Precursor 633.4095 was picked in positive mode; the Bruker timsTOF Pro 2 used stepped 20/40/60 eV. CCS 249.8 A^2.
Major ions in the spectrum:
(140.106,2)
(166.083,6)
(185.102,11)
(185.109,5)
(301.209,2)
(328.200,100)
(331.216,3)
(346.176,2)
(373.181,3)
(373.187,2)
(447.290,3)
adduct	[2M+Na]+
formula	C17H27N3O2
precursor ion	C34H54N6NaO4+
rdbe	6
smiles	CCCC(CCO)NC(=O)NC1CN(C)Cc2ccccc21
